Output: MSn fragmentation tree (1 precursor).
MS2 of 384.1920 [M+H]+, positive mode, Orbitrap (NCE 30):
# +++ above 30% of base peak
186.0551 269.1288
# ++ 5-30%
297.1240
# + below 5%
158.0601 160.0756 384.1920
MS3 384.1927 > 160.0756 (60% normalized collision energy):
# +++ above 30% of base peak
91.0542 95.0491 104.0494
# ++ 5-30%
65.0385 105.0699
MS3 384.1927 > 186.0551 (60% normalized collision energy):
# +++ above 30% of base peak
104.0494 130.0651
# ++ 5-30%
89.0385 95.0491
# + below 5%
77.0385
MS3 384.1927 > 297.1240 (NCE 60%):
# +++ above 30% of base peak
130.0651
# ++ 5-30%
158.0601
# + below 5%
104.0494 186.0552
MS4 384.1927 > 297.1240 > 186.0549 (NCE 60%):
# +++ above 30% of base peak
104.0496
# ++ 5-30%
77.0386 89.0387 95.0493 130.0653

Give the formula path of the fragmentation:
C21H26N3O4+ -(C11H16N2O3)-> C10H10NO+
C21H26N3O4+ -(C10H18N2O2)-> C11H8NO2+
C21H26N3O4+ -(C4H9NO)-> C17H17N2O3+ -(C6H9NO)-> C11H8NO2+
Formula	C21H25N3O4
Smiles	N1(C(=O)c2oc(-c3ccccc3)nc2C)CCCCC1C(=O)N1CCOCC1
